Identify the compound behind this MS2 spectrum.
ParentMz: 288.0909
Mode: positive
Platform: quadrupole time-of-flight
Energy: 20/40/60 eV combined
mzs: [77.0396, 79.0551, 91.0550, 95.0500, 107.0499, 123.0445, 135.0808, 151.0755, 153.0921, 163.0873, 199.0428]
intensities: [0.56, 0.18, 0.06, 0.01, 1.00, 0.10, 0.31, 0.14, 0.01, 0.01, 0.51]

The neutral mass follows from [M+H]+ as 288.0909 - 1.0073 = 287.0836 Da.
Taking C12H17NO5S from the 33 candidates at 10 ppm (+3.1 ppm error, RDBE 5).
Top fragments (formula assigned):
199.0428 C9H11O3S+, loss of C3H7NO2
135.0808 C9H11O+, loss of C3H7NO4S
107.0499 C7H7O+, loss of C5H11NO4S
79.0551 C6H7+, loss of C6H11NO5S
77.0396 C6H5+, loss of C6H13NO5S; phenyl
Substructure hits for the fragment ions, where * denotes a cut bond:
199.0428 *S(=O)(=O)c1ccc(OCC)cc1C
135.0808 *c1ccc(OCC)cc1C
107.0499 *Oc1ccc(*)c(C)c1
The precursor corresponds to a C12H17NO5S species with structure CCOc1ccc(S(=O)(=O)N(C)CC(=O)O)c(C)c1.
